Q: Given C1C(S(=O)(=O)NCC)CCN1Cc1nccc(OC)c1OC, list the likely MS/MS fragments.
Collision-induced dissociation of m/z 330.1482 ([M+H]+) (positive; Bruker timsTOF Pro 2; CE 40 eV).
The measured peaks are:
# DOMINANT (30-100%)
92.0504 [C6H6N+], 122.0608 [C7H8NO+]
# INTERMEDIATE (5-30%)
82.0660 [C5H8N+], 138.0554 [C7H8NO2+], 152.0713 [C8H10NO2+], 191.0858 [C7H15N2O2S+], 221.1294 [C12H17N2O2+]
# MINOR (0-5%)
137.0476 [C7H7NO2+], 140.0713 [C7H10NO2+], 181.0976 [C9H13N2O2+]
CCS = 171.9
